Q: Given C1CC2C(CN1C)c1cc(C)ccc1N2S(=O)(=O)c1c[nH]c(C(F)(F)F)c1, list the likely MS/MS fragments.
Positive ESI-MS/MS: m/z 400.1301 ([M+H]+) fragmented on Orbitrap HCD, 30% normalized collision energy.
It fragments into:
# s [above 30% of base peak]
58.065, 202.146
# m [5-30%]
145.088, 159.104, 400.131
# w [below 5%]
131.073, 144.081, 158.096
